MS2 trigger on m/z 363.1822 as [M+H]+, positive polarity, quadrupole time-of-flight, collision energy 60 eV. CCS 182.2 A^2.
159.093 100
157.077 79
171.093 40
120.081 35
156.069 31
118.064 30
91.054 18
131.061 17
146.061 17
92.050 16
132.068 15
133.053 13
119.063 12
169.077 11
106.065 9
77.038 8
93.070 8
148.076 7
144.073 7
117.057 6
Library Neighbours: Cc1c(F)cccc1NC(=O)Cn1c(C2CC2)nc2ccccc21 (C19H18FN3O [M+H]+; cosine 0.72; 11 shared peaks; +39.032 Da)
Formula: C21H22N4O2
Smiles: CNC(=O)c1cccc(NC(=O)Cn2c(C3CC3)nc3ccccc32)c1C
